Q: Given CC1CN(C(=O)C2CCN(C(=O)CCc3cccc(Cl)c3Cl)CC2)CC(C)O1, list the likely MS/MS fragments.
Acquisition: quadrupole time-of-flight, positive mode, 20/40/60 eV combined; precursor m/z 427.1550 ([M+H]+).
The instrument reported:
(112.076,999)
(427.156,677)
(116.108,342)
(84.081,304)
(227.176,207)
(172.993,181)
(98.097,110)
(137.016,92)
(94.066,53)
(102.047,47)
(158.976,33)
(284.061,25)
(101.039,23)
CCS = 202.3
